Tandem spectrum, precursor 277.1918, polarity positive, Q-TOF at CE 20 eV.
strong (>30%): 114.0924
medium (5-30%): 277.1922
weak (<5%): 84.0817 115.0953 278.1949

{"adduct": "[M+H]+", "formula": "C16H24N2O2", "smiles": "CCc1cc(NC(=O)C2COCCN2CC)ccc1C"}
